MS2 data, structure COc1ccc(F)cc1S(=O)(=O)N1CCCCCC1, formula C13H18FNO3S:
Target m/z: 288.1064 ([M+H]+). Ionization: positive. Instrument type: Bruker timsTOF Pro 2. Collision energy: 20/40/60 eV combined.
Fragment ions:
70.0669:86[C4H8N+] 75.0243:36 77.0401:44 84.0822:55[C5H10N+] 95.0304:198[C6H4F+] 97.0459:84[C6H6F+] 98.0978:390[C6H12N+] 99.1051:172[C6H13N+] 110.0173:24[C6H3FO+] 113.0408:22[C6H6FO+] 141.0357:37 189.0022:338[C7H6FO3S+] 206.0291:42[C7H9FNO3S+] 218.0288:106[C8H9FNO3S+] 288.1069:999[C13H19FNO3S+]
Ion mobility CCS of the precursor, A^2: 156.1
